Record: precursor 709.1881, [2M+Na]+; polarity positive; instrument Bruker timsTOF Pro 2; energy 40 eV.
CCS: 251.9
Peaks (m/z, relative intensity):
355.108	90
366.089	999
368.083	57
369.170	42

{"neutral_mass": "343.0991", "formula": "C17H17N3O3S"}
